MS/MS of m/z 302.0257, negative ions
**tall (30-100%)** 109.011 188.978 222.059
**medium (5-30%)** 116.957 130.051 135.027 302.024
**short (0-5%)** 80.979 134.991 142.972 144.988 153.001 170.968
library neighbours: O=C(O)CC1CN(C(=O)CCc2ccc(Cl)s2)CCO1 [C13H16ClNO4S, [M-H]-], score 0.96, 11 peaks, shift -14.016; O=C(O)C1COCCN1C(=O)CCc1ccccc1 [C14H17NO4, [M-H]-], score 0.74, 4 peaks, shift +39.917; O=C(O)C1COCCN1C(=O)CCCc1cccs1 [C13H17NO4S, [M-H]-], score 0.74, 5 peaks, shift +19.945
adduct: [M-H]-
formula: C12H14ClNO4S
rdbe: 6
smiles: O=C(O)C1COCCN1C(=O)CCc1ccc(Cl)s1
instrument: Bruker timsTOF Pro 2
collision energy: stepped 20/40/60 eV
ccs: 179.6
